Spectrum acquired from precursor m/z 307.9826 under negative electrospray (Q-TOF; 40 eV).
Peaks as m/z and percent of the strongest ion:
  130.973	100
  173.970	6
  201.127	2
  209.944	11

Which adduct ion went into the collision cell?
[M-H]-
Predicted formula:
C10H12ClNO4S2
Please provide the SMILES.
Cc1cc(S(=O)(=O)NC2CC(C(=O)O)C2)sc1Cl
Structure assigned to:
3-(5-chloro-4-methylthiophene-2-sulfonamido)cyclobutane-1-carboxylic acid
